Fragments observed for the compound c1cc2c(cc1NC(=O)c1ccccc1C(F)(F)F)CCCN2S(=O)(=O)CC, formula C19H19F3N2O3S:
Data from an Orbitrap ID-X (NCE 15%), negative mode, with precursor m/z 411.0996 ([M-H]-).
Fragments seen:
> 30 %	93.0009
5–30 %	63.9619 / 317.0899 / 411.0992
